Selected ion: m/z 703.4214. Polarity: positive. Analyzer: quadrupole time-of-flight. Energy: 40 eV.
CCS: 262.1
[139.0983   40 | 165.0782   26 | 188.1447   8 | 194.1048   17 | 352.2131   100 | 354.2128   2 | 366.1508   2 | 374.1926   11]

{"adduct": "[2M+H]+", "formula": "C20H25N5O", "fragments": "352.2131 C20H26N5O+; 194.1048 C8H12N5O+; 188.1447 C13H18N+; 165.0782 C7H9N4O+; 139.0983 C6H11N4+", "smiles": "c1ccccc1C12CCCCC1CN2C(=O)NCc1nnc2n1CCC2"}
